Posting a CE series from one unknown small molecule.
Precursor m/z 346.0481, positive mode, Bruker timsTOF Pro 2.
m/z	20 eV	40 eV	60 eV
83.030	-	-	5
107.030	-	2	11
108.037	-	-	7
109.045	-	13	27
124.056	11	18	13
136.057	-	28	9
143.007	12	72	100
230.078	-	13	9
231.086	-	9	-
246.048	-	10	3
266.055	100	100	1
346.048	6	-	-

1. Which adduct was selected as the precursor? [M+H]+
2. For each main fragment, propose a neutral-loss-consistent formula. 266.055 C14H11ClF2N+, 246.048 C14H10ClFN+, 230.078 C14H10F2N+
3. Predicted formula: C15H14ClF2NO2S
4. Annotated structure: CS(=O)(=O)Cc1cc(F)ccc1NCc1cc(Cl)ccc1F
5. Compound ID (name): N-[(5-chloro-2-fluorophenyl)methyl]-4-fluoro-2-(methanesulfonylmethyl)aniline
